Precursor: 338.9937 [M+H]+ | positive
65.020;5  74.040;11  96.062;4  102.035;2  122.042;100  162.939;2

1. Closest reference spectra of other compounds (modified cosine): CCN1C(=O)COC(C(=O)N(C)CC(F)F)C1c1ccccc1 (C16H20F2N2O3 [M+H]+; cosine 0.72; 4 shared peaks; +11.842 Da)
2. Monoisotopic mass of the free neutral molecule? 337.9878
3. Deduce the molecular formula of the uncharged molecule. C11H10BrF3N2O2
4. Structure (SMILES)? CN(CC(F)F)C(=O)C(=O)Nc1cc(Br)ccc1F
5. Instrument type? Bruker timsTOF Pro 2
6. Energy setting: stepped 20/40/60 eV
7. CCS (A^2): 160.4
